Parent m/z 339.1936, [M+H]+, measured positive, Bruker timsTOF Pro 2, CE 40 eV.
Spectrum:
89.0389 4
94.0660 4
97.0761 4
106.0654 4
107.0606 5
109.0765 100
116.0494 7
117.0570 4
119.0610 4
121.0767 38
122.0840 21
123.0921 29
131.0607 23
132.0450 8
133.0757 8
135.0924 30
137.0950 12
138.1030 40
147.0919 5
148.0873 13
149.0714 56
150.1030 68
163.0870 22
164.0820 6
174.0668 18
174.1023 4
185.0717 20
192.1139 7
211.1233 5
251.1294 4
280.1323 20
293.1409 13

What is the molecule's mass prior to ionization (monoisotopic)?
338.1855
Which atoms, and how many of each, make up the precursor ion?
C18H23N6O+
Assign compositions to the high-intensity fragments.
150.1030 C8H12N3+, 138.1030 C7H12N3+, 135.0924 C8H11N2+, 131.0607 C8H7N2+, 123.0921 C7H11N2+, 122.0840 C7H10N2+, 121.0767 C7H9N2+, 109.0765 C6H9N2+
m/z 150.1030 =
C8H12N3+
Proposed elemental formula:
C18H22N6O
Q: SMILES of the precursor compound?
Cn1ncc(C2CNCC2c2nc(-c3ccc(CN)cc3)no2)c1C
